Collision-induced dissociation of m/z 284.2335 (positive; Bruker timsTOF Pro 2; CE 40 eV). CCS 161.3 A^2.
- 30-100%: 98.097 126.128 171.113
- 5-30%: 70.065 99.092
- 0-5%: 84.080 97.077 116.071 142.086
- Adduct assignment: [M+H]+
- For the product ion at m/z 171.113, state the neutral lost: C7H15N
- Give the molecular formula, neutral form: C15H29N3O2
- Deduced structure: CC(O)C(=O)N1CCN(CCC2CCCCN2C)CC1
